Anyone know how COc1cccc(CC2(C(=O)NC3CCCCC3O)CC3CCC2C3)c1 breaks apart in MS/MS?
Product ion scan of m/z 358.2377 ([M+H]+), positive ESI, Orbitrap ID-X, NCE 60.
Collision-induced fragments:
strong (>30%): 121.0646 [C8H9O+]
medium (5-30%): 81.0697 [C6H9+] 147.0803 [C10H11O+] 67.0540 [C5H7+] 173.0962 [C12H13O+] 79.0540 [C6H7+] 135.0803 [C9H11O+] 91.0540 [C7H7+] 215.1433 [C15H19O+]
weak (<5%): 93.0697 [C7H9+] 107.0853 [C8H11+] 159.0803 [C11H11O+]
